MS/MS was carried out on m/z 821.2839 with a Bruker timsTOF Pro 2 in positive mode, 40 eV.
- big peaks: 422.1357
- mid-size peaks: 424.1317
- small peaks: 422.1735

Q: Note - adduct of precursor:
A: [2M+Na]+
Q: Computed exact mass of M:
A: 399.1462
Q: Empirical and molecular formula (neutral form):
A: C20H22ClN5O2
